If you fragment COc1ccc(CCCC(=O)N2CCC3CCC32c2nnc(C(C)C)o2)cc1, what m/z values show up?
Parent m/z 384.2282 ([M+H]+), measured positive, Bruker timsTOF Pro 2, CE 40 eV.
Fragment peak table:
above 30% of base peak: [208.1452 [C11H18N3O+] / 177.0917 [C11H13O2+] / 159.0814 [C11H11O+] / 138.1033 [C7H12N3+] / 96.0812 [C6H10N+] / 82.0656 [C5H8N+]]
5-30%: [149.0976 [C10H13O+] / 144.0580 [C8H6N3+] / 139.0870 [C7H11N2O+] / 135.0816 [C9H11O+] / 127.0876 / 113.0718 [C5H9N2O+]]
below 5%: [191.1186 [C11H15N2O+] / 180.1145 [C9H14N3O+] / 91.0550 [C7H7+]]
